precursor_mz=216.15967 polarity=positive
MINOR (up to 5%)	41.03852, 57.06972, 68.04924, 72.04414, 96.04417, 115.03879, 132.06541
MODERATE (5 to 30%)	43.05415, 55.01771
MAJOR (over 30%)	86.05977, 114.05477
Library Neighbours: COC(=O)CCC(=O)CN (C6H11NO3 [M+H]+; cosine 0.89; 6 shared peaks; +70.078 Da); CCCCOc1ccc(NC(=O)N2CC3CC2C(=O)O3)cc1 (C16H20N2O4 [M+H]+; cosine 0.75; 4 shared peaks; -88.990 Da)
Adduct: [M+H]+
Formula: C11H21NO3
Fragments: 114.05477 C5H8NO2+, 86.05977 C4H8NO+, 68.04924 C4H6N+, 55.01771 C3H3O+, 43.05415 C3H7+
Diagnostic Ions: 57.06972 = butyl cation
Class: Carboxylic acids and derivatives / Amino acids, peptides, and analogues
Smiles: CCCCCCOC(=O)CCC(=O)CN
Name: Hexaminolevulinate
Instrument: Orbitrap ID-X
Collision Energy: NCE 30
